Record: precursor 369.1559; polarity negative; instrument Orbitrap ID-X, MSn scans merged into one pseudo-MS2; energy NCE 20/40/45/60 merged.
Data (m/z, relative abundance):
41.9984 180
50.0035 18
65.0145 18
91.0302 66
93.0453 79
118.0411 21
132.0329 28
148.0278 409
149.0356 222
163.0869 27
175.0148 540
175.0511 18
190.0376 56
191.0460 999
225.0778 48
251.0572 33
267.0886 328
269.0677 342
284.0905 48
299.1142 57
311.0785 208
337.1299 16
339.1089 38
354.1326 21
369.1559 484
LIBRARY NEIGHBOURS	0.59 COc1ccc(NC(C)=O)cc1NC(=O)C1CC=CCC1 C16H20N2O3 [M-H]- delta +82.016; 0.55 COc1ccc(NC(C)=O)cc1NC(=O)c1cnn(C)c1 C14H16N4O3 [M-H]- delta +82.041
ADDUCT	[M-H]-
CANDIDATE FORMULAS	C13H23N8O3P (+0.3 ppm), C21H29Cl2F (+0.4 ppm), C19H22N4O4 (-2.5 ppm), C18H25F2N2O2P (+2.7 ppm); 38 CHNOPSFCl formulas within 5 ppm
FORMULA	C19H22N4O4
DIAGNOSTIC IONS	41.9984 = cyanate
SMILES	COc1ccc(NC(C)=O)cc1NC(=O)c1ccnc(NC(=O)C(C)C)c1
